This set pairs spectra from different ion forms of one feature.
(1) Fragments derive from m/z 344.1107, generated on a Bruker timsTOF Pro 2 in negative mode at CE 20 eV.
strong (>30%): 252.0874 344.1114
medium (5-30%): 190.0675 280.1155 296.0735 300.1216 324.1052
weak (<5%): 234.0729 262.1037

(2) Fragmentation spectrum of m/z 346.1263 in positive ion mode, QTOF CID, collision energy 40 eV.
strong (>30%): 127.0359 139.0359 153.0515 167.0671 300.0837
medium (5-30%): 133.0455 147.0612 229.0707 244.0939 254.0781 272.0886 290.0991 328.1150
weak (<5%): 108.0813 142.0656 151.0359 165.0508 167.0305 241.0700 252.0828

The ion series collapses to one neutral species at 345.1180 from 344.1107 as [M-H]-, 345.1190 from 346.1263 as [M+H]+.
Based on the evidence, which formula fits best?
C19H17F2NO3
Assign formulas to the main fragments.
from the [M+H]+ precursor, 300.0837 C17H12F2NO2+; 167.0671 C10H9F2+; 153.0515 C9H7F2+; 139.0359 C8H5F2+; 127.0359 C7H5F2+
SMILES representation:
Cc1ccc(C(=O)O)cc1NC(=O)C1(c2ccc(F)cc2F)CCC1
